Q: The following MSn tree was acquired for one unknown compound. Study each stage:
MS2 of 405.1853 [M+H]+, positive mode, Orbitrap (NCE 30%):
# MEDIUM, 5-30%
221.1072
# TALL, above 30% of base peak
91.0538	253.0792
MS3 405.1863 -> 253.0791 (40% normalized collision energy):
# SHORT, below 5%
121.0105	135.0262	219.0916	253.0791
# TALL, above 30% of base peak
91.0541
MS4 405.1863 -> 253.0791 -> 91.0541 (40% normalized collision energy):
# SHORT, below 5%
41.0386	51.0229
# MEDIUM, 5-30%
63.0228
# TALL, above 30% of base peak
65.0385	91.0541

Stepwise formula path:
C22H25N6S+ -(C7H12N4)-> C15H13N2S+ -(C8H6N2S)-> C7H7+
FORMULA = C22H24N6S
SMILES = c1ccc(Cn2c(CSc3nnnn3C3CCCCC3)nc3ccccc32)cc1
